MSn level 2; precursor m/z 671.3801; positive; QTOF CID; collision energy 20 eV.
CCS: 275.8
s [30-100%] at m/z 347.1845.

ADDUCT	[2M+Na]+
FORMULA	C19H24N4O
PRECURSOR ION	C38H48N8NaO2+
FRAGMENTS	347.1845 C19H24N4NaO+
RDBE	10
